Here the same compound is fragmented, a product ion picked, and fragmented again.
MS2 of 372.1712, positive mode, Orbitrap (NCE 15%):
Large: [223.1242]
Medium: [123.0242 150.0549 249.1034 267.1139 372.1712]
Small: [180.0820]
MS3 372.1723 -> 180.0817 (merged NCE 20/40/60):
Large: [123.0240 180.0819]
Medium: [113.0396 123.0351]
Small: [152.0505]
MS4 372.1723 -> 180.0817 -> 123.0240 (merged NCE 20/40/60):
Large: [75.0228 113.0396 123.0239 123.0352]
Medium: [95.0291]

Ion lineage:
C20H23FN3O3+ -(C10H12N2O2)-> C10H11FNO+ -(C3H7N)-> C7H4FO+
ADDUCT	[M+H]+
FORMULA	C20H22FN3O3
SMILES	COc1ccccc1NC(=O)N1CCCN(C(=O)c2cccc(F)c2)CC1
